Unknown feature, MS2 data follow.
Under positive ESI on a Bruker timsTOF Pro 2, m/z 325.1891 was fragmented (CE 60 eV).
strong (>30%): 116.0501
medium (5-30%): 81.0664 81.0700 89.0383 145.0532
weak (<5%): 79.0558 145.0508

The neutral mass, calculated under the [M+Na]+ assumption, is 325.1891 - 22.9892 = 302.1999 Da.
Candidates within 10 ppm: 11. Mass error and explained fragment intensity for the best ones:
C11H26N8S -0.8 ppm, 91%
C18H26N2O2 +1.5 ppm, 100%
C15H27FN2O3 -2.3 ppm, 93%
C11H23FN8O +6.6 ppm, 91%
C15H30N2O2S -9.7 ppm, 93%
Top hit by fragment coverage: C18H26N2O2 [+1.5 ppm, RDBE 7]
Major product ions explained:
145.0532 C9H7NO+, loss of C9H19NNaO
116.0501 C8H6N+, loss of C10H20NNaO2
89.0383 C7H5+, loss of C11H21N2NaO2
81.0700 C6H9+, loss of C12H17N2NaO2
79.0558 C6H7+, loss of C12H19N2NaO2
Matched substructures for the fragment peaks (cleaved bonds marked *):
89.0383 *Cc1ccccc1*
79.0558 *c1ccccc1*
Assigned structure CC(O)C1CCN(C(=O)NC2CCCCc3ccccc32)C1; molecular formula C18H26N2O2.
Alternative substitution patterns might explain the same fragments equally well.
